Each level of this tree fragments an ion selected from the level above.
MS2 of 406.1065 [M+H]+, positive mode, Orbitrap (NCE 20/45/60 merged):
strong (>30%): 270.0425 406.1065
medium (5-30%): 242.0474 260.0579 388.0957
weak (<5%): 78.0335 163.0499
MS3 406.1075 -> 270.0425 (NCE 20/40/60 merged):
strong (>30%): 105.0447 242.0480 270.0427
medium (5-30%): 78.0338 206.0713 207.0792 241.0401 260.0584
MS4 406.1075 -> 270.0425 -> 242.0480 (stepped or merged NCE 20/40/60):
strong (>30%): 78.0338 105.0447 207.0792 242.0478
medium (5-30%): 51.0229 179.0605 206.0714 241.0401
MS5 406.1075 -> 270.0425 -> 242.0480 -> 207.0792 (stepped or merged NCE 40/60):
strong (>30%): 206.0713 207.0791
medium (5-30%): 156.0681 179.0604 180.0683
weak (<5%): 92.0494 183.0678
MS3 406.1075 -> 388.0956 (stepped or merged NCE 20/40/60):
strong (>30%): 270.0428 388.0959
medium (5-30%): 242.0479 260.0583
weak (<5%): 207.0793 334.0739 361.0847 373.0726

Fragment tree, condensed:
C21H17ClN5O2+ -(C7H8N2O)-> C14H9ClN3O+ -(CO)-> C13H9ClN3+ -(Cl)-> C13H9N3+
C21H17ClN5O2+ -(H2O)-> C21H15ClN5O+
1. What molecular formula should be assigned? C21H16ClN5O2
2. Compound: 4-{2-[(4-CHLOROPHENYL)AMINO]-1H-1,3-BENZODIAZOLE-5-CARBONYL}-N-METHYLPYRIDINE-2-CARBOXAMIDE
3. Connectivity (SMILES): CNC(=O)c1cc(C(=O)c2ccc3nc(Nc4ccc(Cl)cc4)[nH]c3c2)ccn1
